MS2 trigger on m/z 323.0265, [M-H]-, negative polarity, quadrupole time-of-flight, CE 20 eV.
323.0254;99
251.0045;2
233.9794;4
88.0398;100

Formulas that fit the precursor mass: C13H10F5O2P (-0.2 ppm), C14H13ClN2O3S (+0.7 ppm), C11H8F4N2O5 (-9.7 ppm); 109 CHNOPSFCl formulas within 10 ppm. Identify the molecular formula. C14H13ClN2O3S. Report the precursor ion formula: C14H12ClN2O3S-. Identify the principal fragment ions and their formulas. 233.9794 C11H5ClNOS-; 88.0398 C3H6NO2-. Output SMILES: O=C(O)CCNC(=O)Cc1csc(-c2ccccc2Cl)n1.
